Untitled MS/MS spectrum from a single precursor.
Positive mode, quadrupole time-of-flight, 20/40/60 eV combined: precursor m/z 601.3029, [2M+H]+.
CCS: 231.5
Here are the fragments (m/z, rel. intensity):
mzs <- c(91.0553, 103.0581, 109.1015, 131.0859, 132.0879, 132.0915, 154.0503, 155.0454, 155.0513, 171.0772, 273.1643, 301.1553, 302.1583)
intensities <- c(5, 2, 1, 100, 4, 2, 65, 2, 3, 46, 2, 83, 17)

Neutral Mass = 300.1474
Formula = C17H20N2O3
Rdbe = 9
Smiles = O=C(CCN1C(=O)CCC1=O)NC1(c2ccccc2)CCC1
